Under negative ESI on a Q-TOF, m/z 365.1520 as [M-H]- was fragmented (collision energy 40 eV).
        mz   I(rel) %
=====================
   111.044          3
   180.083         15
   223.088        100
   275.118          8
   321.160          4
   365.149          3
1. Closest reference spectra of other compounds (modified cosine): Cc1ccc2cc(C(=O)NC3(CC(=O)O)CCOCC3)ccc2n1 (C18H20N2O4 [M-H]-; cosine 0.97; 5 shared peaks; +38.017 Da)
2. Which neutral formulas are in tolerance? C14H19F5N6 (+0.4 ppm), C18H23FN2O5 (+0.5 ppm), C9H22F4N8OS (+5.3 ppm), C16H23ClN6O2 (+5.9 ppm), C21H25ClF2O (+8.4 ppm); 79 CHNOPSFCl formulas within 10 ppm
3. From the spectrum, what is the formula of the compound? C18H23FN2O5
4. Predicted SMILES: O=C(O)CC1(NC(=O)c2ccc(N3CCOCC3)c(F)c2)CCOCC1
